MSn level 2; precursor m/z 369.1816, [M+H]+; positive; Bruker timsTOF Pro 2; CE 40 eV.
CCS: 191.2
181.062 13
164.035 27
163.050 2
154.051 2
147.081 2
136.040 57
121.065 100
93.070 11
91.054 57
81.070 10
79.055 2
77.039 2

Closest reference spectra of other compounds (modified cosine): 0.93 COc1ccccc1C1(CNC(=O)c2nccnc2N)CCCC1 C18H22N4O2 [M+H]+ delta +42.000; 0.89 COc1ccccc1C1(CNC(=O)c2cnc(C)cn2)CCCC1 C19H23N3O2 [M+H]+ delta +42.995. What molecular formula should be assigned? C21H24N2O4. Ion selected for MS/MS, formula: C21H25N2O4+. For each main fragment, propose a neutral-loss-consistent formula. 181.062 C8H9N2O3+, 164.035 C8H6NO3+, 136.040 C7H6NO2+, 121.065 C8H9O+, 93.070 C7H9+, 91.054 C7H7+, 81.070 C6H9+. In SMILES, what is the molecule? COC(=O)c1ccc(C(=O)NCC2(c3ccccc3OC)CCCC2)nc1.
